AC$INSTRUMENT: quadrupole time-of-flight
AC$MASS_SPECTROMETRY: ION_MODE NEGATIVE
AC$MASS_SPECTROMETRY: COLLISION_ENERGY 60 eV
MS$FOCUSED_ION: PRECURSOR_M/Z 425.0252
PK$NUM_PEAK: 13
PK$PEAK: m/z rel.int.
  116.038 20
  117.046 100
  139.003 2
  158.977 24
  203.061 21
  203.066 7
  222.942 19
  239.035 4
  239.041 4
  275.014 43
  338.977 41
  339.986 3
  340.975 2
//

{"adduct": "[M-H]-", "formula": "C17H16Cl2N4O3S", "smiles": "Cc1c(Cl)cc(S(=O)(=O)Nc2ccc(-c3nnc(N(C)C)o3)cc2)cc1Cl"}
